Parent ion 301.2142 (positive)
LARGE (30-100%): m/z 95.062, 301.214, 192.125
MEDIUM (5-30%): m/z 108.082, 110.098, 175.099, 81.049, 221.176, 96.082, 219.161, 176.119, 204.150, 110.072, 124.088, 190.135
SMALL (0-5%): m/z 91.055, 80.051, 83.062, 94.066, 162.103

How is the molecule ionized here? [M+H]+
Candidate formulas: C13H25FN6O (-1.5 ppm), C16H24N6 (+2.3 ppm), C15H28F4O (-2.3 ppm); 9 CHNOPSFCl formulas within 10 ppm
Determine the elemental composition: C16H24N6
Identify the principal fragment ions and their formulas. 221.176 C12H21N4+, 219.161 C12H19N4+, 192.125 C9H14N5+, 175.099 C9H11N4+, 110.098 C7H12N+, 108.082 C7H10N+, 96.082 C6H10N+, 95.062 C5H7N2+
Identity: N-[(1-methyl-1H-imidazol-2-yl)methyl]-N-[(1H-pyrazol-3-yl)methyl]-6-azaspiro[2.5]octan-1-amine
Structure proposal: Cn1ccnc1CN(Cc1cc[nH]n1)C1CC12CCNCC2
MS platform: Bruker timsTOF Pro 2
Energy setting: stepped 20/40/60 eV
Collision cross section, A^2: 170.8
